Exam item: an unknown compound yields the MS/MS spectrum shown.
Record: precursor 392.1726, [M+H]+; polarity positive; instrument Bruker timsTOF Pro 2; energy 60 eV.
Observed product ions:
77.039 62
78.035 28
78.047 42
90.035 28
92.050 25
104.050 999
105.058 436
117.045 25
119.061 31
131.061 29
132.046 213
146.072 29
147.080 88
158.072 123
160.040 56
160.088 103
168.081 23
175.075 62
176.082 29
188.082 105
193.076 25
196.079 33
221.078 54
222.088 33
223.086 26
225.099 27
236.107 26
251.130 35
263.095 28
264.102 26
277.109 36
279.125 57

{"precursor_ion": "C21H22N5O3+", "formula": "C21H21N5O3", "groups": "amide, benzene ring", "smiles": "Cn1cnc(-c2ccc(OCC(=O)Nc3cccc(C(=O)NC4CC4)c3)cc2)n1"}
